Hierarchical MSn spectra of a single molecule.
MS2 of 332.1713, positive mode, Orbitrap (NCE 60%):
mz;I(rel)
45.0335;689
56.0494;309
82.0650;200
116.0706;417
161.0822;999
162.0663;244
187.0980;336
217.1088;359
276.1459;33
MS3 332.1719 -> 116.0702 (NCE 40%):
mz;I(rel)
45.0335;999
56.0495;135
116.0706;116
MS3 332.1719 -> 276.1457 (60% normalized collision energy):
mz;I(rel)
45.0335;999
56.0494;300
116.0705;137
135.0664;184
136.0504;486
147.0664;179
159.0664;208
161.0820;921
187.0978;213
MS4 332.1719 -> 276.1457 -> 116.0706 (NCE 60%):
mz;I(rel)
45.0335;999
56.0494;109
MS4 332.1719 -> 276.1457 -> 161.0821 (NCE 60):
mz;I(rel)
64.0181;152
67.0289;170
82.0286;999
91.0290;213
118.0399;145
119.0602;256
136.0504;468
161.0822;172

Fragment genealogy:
C16H22N5O3+ -(C11H12N4O)-> C5H10NO2+
C16H22N5O3+ -(C3H4O)-> C13H18N5O2+ -(C8H8N4)-> C5H10NO2+
C16H22N5O3+ -(C3H4O)-> C13H18N5O2+ -(C5H9NO2)-> C8H9N4+
Selected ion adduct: [M+H]+. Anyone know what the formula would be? C16H21N5O3. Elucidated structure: CCc1nc(-c2ccc(N3CCN(C(=O)COC)CC3)nc2)no1.
